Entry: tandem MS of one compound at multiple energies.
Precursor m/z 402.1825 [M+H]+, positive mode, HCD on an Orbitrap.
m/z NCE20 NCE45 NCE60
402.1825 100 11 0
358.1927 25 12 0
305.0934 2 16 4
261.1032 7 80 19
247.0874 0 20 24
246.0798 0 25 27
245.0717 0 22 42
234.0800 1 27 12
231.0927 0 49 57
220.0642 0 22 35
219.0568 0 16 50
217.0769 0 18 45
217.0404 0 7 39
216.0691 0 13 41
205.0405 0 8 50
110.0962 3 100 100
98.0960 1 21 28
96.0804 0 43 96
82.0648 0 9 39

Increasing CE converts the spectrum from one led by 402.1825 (C21H25FN3O4+) to one led by 110.0962 (C7H12N+).
Fragments: 358.1927 C20H25FN3O2+, 305.0934 C15H14FN2O4+, 261.1032 C14H14FN2O2+, 247.0874 C13H12FN2O2+, 246.0798 C13H11FN2O2+, 245.0717 C13H10FN2O2+, 234.0800 C12H11FN2O2+, 231.0927 C13H12FN2O+
Formula: C21H24FN3O4
Class: Quinolines and derivatives / Quinoline carboxylic acids
Smiles: COc1c(N2CC3CCCNC3C2)c(F)cc2c(=O)c(C(=O)O)cn(C3CC3)c12
Name: Moxifloxacin
